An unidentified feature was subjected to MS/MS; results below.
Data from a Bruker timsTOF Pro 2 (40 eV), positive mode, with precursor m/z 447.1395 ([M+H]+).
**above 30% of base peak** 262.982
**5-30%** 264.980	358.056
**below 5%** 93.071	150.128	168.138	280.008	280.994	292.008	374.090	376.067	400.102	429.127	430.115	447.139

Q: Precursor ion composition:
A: C21H28BrN4O2+
Q: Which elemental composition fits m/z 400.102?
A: C20H23BrN3O+
Q: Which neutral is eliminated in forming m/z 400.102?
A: CH5NO
Q: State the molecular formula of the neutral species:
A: C21H27BrN4O2
Q: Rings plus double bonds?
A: 10
Q: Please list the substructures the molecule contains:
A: amide, primary amine, benzene ring, piperidine, pyrazole, aryl bromide
Q: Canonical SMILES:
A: Cc1cc(C(=O)N2CCCC(C3CC(N)CCO3)C2)nn1-c1ccccc1Br
Q: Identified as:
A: 2-{1-[1-(2-bromophenyl)-5-methyl-1H-pyrazole-3-carbonyl]piperidin-3-yl}oxan-4-amine
